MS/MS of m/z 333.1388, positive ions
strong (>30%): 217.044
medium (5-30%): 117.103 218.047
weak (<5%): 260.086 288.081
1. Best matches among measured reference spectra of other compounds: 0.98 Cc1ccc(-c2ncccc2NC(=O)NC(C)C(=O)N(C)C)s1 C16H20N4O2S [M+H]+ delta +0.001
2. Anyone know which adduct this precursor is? [M+H]+
3. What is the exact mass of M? 332.1307
4. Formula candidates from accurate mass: C17H26Cl2O2 (+1.6 ppm), C16H20N4O2S (+2.5 ppm), C15H22ClF5 (-4.5 ppm), C17H21N2O3P (+7.7 ppm); 66 CHNOPSFCl formulas within 10 ppm
5. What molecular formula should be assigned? C16H20N4O2S
6. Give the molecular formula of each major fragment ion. 217.044 C11H9N2OS+, 117.103 C5H13N2O+
7. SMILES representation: Cc1cc(-c2ncccc2NC(=O)NC(C)C(=O)N(C)C)cs1
8. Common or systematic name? (2S)-N,N-dimethyl-2-({[2-(5-methylthiophen-3-yl)pyridin-3-yl]carbamoyl}amino)propanamide
9. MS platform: Bruker timsTOF Pro 2
10. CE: 20 eV
11. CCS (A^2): 183.1
